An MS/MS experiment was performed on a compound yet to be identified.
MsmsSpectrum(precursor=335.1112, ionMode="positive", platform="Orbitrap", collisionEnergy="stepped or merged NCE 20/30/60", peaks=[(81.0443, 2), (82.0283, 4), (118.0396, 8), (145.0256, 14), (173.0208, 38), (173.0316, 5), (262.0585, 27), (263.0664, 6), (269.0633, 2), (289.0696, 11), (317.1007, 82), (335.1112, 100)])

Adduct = [M+H]+
Formula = C16H13F3N4O
Name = N-{2-ETHYL-[1,2,4]TRIAZOLO[1,5-A]PYRIDIN-8-YL}-4-(TRIFLUOROMETHYL)BENZAMIDE
Smiles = n12cccc(NC(=O)c3ccc(C(F)(F)F)cc3)c1nc(CC)n2
